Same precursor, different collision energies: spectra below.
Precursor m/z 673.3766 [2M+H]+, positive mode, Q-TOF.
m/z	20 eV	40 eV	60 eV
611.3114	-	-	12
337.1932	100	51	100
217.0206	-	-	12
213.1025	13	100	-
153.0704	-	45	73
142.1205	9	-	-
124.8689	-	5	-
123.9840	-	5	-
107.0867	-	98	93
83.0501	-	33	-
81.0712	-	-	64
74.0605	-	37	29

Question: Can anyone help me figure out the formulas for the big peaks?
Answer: 213.1025 C13H13N2O+, 83.0501 C5H7O+, 81.0712 C6H9+, 74.0605 C3H8NO+
Question: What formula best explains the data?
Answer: C18H25FN2O3
Question: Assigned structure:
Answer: COc1cc(C(C)NC(=O)NC2CCOC(C3CC3)C2)ccc1F
